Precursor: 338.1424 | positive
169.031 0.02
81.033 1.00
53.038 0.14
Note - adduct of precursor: [M+H]+
Candidate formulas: C17H23NO4S (+1.0 ppm), C17H21ClFN3O (-1.8 ppm), C10H20F5N5S (-2.5 ppm), C18H19N5S (-2.9 ppm), C18H16FN5O (+3.7 ppm); 24 CHNOPSFCl formulas within 5 ppm
Molecular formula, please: C17H23NO4S
Which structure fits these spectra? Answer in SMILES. CCCCOc1cc(C)c(C)cc1S(=O)(=O)NCc1ccco1
Instrument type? Orbitrap ID-X
Collision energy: merged NCE 20/30/60
